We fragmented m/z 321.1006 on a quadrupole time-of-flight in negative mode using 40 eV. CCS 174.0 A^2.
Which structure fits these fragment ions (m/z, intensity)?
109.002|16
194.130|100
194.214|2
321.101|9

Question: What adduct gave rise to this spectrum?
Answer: [M-H]-
Question: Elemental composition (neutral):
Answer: C12H17F3N4OS
Question: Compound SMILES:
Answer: CC(C)C1CCN(C(=O)Nc2nnc(C(F)(F)F)s2)CC1
